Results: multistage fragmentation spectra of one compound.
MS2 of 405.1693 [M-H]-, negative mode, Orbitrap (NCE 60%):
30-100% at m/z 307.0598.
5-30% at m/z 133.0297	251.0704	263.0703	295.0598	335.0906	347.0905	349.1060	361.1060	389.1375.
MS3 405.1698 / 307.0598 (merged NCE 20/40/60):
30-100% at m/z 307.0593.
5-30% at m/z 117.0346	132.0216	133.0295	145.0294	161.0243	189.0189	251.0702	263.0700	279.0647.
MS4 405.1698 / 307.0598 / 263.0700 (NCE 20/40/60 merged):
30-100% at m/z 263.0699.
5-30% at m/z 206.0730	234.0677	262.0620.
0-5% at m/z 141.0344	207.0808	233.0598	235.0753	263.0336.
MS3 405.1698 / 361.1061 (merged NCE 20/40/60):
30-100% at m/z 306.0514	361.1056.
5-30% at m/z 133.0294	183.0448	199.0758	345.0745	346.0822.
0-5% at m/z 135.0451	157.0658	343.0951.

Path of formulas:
C25H25O5-, minus C3H8 gives C22H17O5-
formula	C25H26O5
name	6,8-diprenylgenistein
smiles	CC(C)=CCc1c(O)c(CC=C(C)C)c2occ(-c3ccc(O)cc3)c(=O)c2c1O
reported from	Millettia pachycarpa, Glycyrrhiza uralensis and others
